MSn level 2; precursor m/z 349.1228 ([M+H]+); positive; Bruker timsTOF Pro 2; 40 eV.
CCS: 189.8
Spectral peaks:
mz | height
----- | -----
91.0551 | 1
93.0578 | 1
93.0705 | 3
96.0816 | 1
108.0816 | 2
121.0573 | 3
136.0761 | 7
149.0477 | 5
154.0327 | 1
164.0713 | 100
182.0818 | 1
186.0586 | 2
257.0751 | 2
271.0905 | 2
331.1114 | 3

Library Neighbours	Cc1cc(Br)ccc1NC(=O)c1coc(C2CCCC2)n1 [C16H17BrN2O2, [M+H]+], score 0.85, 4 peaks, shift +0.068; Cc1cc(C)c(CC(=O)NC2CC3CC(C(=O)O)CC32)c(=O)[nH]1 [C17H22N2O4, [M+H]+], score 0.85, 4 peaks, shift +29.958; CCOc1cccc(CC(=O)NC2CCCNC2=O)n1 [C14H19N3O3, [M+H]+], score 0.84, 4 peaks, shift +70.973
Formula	C17H20N2O4S
Fragments	164.0713 C9H10NO2+; 149.0477 C8H7NO2+; 136.0761 C8H10NO+
Smiles	CCc1cc(NC(=O)c2ccc(C(C)C)[nH]c2=O)sc1C(=O)OC
